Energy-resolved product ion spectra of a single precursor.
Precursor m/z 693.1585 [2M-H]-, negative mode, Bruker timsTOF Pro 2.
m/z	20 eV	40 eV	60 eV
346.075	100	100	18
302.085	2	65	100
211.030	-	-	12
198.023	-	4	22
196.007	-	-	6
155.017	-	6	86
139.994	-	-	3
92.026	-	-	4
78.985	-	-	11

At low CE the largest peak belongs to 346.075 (C17H16NO5S-); by high CE, 302.085 (C16H16NO3S-) is largest.
{"fragments": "346.075 C17H16NO5S-; 302.085 C16H16NO3S-; 198.023 C8H8NO3S-; 155.017 C7H7O2S-; 78.985 CH3O2S-", "formula": "C17H17NO5S", "smiles": "CS(=O)(=O)c1cccc(C(=O)NC(Cc2ccccc2)C(=O)O)c1"}
